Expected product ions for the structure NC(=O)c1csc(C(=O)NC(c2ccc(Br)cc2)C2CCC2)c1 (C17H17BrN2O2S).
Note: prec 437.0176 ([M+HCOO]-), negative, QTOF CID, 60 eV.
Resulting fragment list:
78.918=0.060 [Br-]  82.996=0.122 [C4H3S-]  126.002=1.000 [C5H4NOS-]
